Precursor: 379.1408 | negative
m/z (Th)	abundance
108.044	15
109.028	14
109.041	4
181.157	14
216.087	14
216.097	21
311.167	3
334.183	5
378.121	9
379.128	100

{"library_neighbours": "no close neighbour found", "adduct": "[M-H]-", "candidate_formulas": "C20H20N4O4 (-1.0 ppm), C14H29N4O2PS2 (+3.0 ppm), C20H23ClF2N2O (+3.6 ppm), C18H25N2O5P (-5.3 ppm), C10H18F6N8O (-7.1 ppm); 108 CHNOPSFCl formulas within 10 ppm", "formula": "C20H20N4O4", "groups": "amide, aniline nitrogen, benzene ring", "smiles": "CNC(=O)c1cc(C)ccc1NCc1noc(C2COc3ccccc3O2)n1", "name": "2-({[5-(2,3-dihydro-1,4-benzodioxin-2-yl)-1,2,4-oxadiazol-3-yl]methyl}amino)-N,5-dimethylbenzamide", "instrument": "Bruker timsTOF Pro 2", "collision_energy": "stepped 20/40/60 eV", "ccs": "196.8"}
